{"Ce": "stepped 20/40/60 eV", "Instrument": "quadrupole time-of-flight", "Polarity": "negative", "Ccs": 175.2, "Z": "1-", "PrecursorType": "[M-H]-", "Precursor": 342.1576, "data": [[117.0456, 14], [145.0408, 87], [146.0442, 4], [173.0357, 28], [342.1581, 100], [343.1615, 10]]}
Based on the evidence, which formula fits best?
C17H21N5O3
Structure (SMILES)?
CN1C(=O)NCC12CCN(C(=O)Cn1c(=O)[nH]c3ccccc31)CC2
